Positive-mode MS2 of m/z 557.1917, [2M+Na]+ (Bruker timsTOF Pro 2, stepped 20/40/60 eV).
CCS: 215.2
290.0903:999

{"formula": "C15H13N3O2"}
